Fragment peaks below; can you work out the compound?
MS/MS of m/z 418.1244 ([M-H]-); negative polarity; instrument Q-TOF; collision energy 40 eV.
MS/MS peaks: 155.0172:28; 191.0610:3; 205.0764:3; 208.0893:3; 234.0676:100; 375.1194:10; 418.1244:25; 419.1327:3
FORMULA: C23H21N3O3S
SMILES: CCc1ccc(S(C)(=O)=O)cc1C(=O)Nc1ccc(-c2nc3ccccc3[nH]2)cc1
